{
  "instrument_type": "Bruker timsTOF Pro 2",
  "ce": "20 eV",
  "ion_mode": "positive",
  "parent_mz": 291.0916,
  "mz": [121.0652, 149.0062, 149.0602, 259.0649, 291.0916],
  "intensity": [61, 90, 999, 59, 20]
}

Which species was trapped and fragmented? [M+H]+
Which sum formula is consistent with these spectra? C13H14N4O2S
Q: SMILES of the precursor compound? COC(=O)c1ccc(CSc2nnnn2C2CC2)cc1
